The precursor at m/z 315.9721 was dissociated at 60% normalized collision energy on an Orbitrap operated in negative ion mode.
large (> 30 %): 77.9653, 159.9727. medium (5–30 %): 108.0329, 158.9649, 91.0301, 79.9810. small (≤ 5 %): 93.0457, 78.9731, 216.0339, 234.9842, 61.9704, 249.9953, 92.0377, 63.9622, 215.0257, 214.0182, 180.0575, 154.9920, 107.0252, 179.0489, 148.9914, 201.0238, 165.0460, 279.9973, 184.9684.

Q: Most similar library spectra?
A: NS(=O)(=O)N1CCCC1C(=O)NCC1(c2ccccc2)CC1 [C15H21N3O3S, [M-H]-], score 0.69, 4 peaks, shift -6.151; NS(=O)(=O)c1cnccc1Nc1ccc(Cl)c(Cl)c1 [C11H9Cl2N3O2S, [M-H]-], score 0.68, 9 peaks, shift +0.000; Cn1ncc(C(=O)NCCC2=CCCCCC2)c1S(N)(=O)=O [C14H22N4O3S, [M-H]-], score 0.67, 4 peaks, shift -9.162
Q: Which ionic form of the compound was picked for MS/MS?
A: [M-H]-
Q: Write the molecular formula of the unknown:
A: C11H9Cl2N3O2S
Q: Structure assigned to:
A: 2-(2,3-dichloroanilino)-3-pyridinesulfonamide
Q: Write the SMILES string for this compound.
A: NS(=O)(=O)c1cccnc1Nc1cccc(Cl)c1Cl
